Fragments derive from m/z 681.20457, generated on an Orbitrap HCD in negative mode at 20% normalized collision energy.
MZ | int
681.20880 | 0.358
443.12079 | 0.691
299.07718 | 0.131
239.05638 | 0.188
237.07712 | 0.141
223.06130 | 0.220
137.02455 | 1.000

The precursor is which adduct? [M-H]-
Exact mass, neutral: 682.2109
Assigned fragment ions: 443.12079 C19H23O12-, 239.05638 C11H11O6-, 237.07712 C12H13O5-, 223.06130 C11H11O5-, 137.02455 C7H5O3-
What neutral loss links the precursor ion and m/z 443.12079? C12H14O5
Assigned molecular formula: C31H38O17
Identify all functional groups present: ester, phenol, alcohol, methoxy, glycoside, benzene ring
Identify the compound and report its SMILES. COc1cc(C=CC(=O)OC2C(O)C(CO)OC2(CO)OC2OC(COC(=O)c3ccc(O)cc3)C(O)C(O)C2O)cc(OC)c1OC
So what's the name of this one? Tenuifoliside A
Natural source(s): Polygala tenuifolia, Polygala sibirica
